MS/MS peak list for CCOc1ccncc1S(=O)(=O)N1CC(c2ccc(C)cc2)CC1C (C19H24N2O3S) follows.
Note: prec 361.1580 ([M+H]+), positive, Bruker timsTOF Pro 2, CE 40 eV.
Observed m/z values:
105.070: 780 <C8H9+> | 117.070: 167 <C9H9+> | 129.070: 101 <C10H9+> | 131.086: 447 <C10H11+> | 132.084: 118 | 133.089: 289 <C9H11N+> | 144.094: 302 <C11H12+> | 146.097: 137 <C10H12N+> | 157.102: 110 <C12H13+> | 157.991: 1000 <C5H4NO3S+> | 159.117: 830 <C12H15+> | 160.115: 300 | 174.128: 495 <C12H16N+> | 175.018: 244 | 187.018: 104 | 201.033: 120
